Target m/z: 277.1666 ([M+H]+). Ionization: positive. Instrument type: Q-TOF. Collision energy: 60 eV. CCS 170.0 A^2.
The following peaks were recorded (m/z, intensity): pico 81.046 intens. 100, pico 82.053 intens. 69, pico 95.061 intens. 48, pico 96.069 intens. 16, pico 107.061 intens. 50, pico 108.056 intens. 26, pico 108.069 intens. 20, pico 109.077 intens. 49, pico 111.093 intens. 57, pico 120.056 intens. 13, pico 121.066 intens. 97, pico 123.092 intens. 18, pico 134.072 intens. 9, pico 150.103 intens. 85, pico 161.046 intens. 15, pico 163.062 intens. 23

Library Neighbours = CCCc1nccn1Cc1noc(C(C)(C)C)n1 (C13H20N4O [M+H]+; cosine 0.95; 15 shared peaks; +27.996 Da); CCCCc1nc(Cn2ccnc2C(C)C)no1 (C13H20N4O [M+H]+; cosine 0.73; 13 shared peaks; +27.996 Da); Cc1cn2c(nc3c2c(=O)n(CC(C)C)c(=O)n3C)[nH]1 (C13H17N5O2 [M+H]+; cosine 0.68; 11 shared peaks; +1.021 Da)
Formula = C14H20N4O2
Fragments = 163.062 C7H7N4O+, 111.093 C6H11N2+, 109.077 C6H9N2+, 108.069 C6H8N2+, 107.061 C6H7N2+, 95.061 C5H7N2+, 82.053 C4H6N2+, 81.046 C4H5N2+
Smiles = CCCc1nccn1Cc1noc(C2CCOCC2)n1
